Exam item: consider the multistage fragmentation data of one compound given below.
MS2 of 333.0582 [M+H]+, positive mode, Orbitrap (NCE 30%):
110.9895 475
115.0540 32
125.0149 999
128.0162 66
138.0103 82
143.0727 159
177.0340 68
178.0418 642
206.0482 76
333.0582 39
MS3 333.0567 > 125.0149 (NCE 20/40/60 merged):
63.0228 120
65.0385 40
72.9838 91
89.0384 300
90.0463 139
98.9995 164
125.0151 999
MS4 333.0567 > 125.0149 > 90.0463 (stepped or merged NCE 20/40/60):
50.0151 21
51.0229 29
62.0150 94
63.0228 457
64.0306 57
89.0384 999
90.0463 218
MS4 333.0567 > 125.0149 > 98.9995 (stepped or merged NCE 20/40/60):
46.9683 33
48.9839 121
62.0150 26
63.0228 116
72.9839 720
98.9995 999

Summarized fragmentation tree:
C15H14ClN4OS+ -(C8H8N4OS)-> C7H6Cl+ -(Cl)-> C7H6+
C15H14ClN4OS+ -(C8H8N4OS)-> C7H6Cl+ -(C2H2)-> C5H4Cl+
{"formula": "C15H13ClN4OS", "smiles": "O=C(NCc1cn(Cc2ccccc2Cl)nn1)c1cccs1"}
